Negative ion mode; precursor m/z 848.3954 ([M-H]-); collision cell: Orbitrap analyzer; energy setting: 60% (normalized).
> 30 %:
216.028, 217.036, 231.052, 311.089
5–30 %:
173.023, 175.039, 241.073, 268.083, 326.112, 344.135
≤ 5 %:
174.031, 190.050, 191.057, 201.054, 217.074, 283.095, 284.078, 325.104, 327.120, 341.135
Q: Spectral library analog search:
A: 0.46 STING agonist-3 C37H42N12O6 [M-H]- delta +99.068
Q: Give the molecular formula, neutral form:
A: C42H51N13O7
Q: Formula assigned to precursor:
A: C42H50N13O7-
Q: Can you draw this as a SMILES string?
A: CCn1nc(C)cc1C(=O)Nc1nc2cc(C(N)=O)cc(OC)c2n1CC=CCn1c(NC(=O)c2cc(C)nn2CC)nc2cc(C(N)=O)cc(OCCCN3CCOCC3)c21
Q: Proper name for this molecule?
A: diABZI STING agonist-1
